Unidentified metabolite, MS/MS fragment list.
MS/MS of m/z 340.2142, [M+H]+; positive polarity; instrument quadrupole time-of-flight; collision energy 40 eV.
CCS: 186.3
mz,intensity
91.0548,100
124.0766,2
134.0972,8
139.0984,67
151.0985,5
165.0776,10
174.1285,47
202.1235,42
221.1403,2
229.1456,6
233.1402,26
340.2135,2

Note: [M+H]+ assumed; M = 340.2142 - 1.0073 = 339.2069 Da.
There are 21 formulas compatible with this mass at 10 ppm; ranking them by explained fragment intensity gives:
C19H25N5O +3.0 ppm, 100%
C16H26FN5O2 -0.4 ppm, 98%
C16H29N5OS -7.0 ppm, 98%
best_formula=C19H25N5O ppm_error=+3.0 rdbe=10
Peak-by-peak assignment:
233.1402 C12H17N4O+, loss of C7H9N
202.1235 C13H16NO+, loss of C6H10N4
174.1285 C12H16N+, loss of C7H10N4O
165.0776 C7H9N4O+, loss of C12H17N
151.0985 C7H11N4+, loss of C12H15NO
139.0984 C6H11N4+, loss of C13H15NO
134.0972 C9H12N+, loss of C10H14N4O
91.0548 C7H7+, loss of C12H19N5O; benzyl/tropylium
Cleaved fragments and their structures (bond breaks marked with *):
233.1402 *CCCC(C*)C(=O)Nc1nnc(C)n1C1CC1
202.1235 *C(=O)C1CCCN(Cc2ccccc2)C1
174.1285 *C1CCCN(Cc2ccccc2)C1
165.0776 *C(=O)Nc1nnc(C)n1C1CC1
Assigned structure C1CC1n1c(C)nnc1NC(=O)C1CCCN(Cc2ccccc2)C1; molecular formula C19H25N5O.
